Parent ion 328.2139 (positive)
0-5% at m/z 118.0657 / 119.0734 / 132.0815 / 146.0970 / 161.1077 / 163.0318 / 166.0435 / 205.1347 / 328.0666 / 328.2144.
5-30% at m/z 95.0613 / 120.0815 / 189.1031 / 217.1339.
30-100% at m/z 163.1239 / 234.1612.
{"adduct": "[M+H]+", "neutral_mass": "327.2059", "formula": "C18H25N5O", "smiles": "Cc1n[nH]cc1CNCCC(=O)N1CCN(c2ccccc2)CC1", "name": "3-{[(3-methyl-1H-pyrazol-4-yl)methyl]amino}-1-(4-phenylpiperazin-1-yl)propan-1-one", "instrument": "Bruker timsTOF Pro 2", "collision_energy": "stepped 20/40/60 eV", "ccs": "185.0"}
